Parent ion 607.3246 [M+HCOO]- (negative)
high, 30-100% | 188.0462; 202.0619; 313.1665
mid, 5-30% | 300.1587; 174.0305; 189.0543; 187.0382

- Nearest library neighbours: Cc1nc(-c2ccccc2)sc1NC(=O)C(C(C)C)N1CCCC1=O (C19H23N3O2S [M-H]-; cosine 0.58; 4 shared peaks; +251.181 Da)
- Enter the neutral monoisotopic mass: 562.3268
- What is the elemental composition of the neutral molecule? C31H42N6O4
- Assign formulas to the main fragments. 313.1665 C17H21N4O2-; 202.0619 C10H8N3O2-; 189.0543 C9H7N3O2-; 188.0462 C9H6N3O2-
- Contained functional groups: methoxy; tertiary amine; urea; benzene ring; piperidine; piperazine; pyrimidine
- Title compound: Tandutinib
- Molecular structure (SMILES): COc1cc2c(N3CCN(C(=O)Nc4ccc(OC(C)C)cc4)CC3)ncnc2cc1OCCCN1CCCCC1
- MS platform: Orbitrap ID-X
- CE: 60% (normalized)
